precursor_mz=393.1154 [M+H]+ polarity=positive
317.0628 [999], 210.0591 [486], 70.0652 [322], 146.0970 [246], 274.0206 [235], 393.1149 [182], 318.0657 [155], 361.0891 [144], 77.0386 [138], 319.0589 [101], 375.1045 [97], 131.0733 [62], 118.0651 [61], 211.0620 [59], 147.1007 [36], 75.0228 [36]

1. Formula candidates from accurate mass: C18H18ClF5N2 (+0.7 ppm), C21H14F2N4O2 (-0.9 ppm), C15H24N2O6S2 (+1.4 ppm), C13H26FO8PS (+2.9 ppm), C21H17FN4OS (-6.6 ppm); 174 CHNOPSFCl formulas within 10 ppm
2. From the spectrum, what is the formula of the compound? C15H24N2O6S2
3. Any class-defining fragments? 77.0386 = phenyl, 70.0652 = pyrrolinium (proline/pyrrolidine immonium)
4. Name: N-(2-hydroxy-3-methoxypropyl)-N-methyl-4-(pyrrolidine-1-sulfonyl)benzene-1-sulfonamide
5. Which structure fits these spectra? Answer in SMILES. OC(COC)CN(C)S(=O)(=O)c1ccc(S(=O)(=O)N2CCCC2)cc1
6. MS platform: Bruker timsTOF Pro 2
7. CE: 20/40/60 eV combined
8. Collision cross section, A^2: 189.8
